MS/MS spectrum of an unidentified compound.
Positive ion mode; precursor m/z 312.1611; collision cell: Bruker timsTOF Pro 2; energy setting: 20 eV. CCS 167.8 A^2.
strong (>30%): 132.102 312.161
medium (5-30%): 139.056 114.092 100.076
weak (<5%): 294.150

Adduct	[M+H]+
Neutral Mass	311.1533
Precursor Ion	C16H23FNO4+
Fragments	294.150 C16H21FNO3+, 139.056 C8H8FO+, 132.102 C6H14NO2+, 114.092 C6H12NO+, 100.076 C5H10NO+
Neutral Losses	H2O (water) to 294.150
Formula	C16H22FNO4
Rdbe	6
Groups	amide, alcohol, methoxy, benzene ring, pyrrolidine, aryl fluoride
Smiles	COc1ccc(CCC(=O)N2CC(OC)CC2CO)cc1F
